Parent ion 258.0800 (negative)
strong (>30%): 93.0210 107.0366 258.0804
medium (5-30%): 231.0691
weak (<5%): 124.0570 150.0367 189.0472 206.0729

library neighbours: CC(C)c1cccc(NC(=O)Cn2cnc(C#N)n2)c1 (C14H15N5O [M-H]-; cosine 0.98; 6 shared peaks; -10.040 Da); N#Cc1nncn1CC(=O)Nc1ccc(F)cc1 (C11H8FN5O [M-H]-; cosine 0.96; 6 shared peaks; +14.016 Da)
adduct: [M-H]-
candidate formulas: C12H10FN5O (+1.3 ppm), C8H15F2NO6 (+2.1 ppm), C11H15ClFN3O (-5.8 ppm); 23 CHNOPSFCl formulas within 10 ppm
formula: C12H10FN5O
precursor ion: C12H9FN5O-
fragments: 231.0691 C11H8FN4O-; 107.0366 C4H3N4-; 93.0210 C3HN4-
rdbe: 10
smiles: C(C(=O)Nc1ccc(C)c(F)c1)n1cnnc1C#N
instrument: Bruker timsTOF Pro 2
collision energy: 20 eV
ccs: 156.1
